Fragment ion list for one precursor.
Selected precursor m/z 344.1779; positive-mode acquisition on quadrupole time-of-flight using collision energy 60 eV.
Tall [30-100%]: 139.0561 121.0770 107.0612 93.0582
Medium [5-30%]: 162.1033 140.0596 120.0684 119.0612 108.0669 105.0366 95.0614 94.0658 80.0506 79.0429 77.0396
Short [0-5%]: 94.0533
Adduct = [M+H]+
Formula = C19H22FN3O2
Smiles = COc1ccc(CCC(=O)N2CCN(c3ccncc3)CC2)cc1F
